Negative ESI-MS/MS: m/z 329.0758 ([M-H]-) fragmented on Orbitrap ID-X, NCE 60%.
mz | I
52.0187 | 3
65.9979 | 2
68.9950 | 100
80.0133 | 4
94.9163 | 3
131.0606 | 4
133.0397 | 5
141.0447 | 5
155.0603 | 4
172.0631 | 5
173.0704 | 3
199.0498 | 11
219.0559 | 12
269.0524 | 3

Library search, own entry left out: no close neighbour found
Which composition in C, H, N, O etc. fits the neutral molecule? C14H13F3N2O4
State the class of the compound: Pyrazoles
Which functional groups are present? ester; alcohol; methoxy; benzene ring; pyrazole; trifluoromethyl
What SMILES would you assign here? COC(=O)C(O)(c1c(C)[nH]n(-c2ccccc2)c1=O)C(F)(F)F
What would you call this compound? methyl 3,3,3-trifluoro-2-hydroxy-2-(5-methyl-3-oxo-2-phenyl-2,3-dihydro-1H-pyrazol-4-yl)propanoate
